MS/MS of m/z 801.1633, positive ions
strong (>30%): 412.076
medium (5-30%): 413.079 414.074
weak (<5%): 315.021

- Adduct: [2M+Na]+
- What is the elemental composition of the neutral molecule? C18H19N3O3S2
- Instrument: Bruker timsTOF Pro 2
- Collision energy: 40 eV
- Collision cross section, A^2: 259.7
